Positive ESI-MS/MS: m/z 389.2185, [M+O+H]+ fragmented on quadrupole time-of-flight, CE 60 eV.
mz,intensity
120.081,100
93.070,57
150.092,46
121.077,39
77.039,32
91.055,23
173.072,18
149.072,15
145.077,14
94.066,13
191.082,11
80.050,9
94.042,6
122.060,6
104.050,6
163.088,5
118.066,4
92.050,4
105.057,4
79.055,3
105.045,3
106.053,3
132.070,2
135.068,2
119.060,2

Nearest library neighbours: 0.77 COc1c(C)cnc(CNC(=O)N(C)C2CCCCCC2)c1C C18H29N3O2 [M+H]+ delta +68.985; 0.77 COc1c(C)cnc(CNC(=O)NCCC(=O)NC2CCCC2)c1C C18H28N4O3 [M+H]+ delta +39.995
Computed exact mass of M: 372.2161
Which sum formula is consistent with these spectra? C20H28N4O3
Assigned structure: COc1c(C)cnc(CN(C)C(=O)c2c3c(nn2C)C(C)OC(C)C3)c1C
